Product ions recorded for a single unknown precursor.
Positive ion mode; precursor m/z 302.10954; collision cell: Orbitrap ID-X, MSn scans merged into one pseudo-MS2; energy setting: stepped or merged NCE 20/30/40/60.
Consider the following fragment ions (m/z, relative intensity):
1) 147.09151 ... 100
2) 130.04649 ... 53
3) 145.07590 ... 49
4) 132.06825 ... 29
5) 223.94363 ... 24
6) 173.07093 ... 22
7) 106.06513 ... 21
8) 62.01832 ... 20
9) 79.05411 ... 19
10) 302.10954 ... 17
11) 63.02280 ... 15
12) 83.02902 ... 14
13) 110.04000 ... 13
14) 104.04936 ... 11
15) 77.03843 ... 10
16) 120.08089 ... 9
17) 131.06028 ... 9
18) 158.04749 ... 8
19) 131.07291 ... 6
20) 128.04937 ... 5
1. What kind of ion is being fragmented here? [M+H]+
2. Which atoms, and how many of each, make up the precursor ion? C16H14F2N3O+
3. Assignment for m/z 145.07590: C9H9N2+
4. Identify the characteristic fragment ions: 77.03843 = phenyl
5. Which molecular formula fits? C16H13F2N3O
6. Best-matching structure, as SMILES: Cn1cc(NC(=O)Nc2ccc(F)c(F)c2)c2ccccc21
